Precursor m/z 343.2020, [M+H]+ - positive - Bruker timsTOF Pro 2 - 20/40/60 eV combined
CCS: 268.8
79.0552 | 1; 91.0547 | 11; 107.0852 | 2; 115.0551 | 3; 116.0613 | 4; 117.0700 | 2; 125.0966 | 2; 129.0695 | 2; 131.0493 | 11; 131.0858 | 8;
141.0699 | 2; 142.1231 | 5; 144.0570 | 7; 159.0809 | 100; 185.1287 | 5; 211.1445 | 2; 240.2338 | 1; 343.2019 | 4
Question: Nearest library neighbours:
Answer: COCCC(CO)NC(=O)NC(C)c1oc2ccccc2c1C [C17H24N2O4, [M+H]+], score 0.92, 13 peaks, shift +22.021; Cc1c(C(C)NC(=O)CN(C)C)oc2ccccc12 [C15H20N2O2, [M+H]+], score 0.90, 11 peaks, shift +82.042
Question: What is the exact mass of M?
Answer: 342.1943
Question: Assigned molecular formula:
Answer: C20H26N2O3
Question: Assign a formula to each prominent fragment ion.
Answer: 159.0809 C11H11O+, 131.0493 C9H7O+, 91.0547 C7H7+
Question: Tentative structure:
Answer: Cc1c(C(C)NC(=O)NC2CCCC3OCCC23)oc2ccccc12
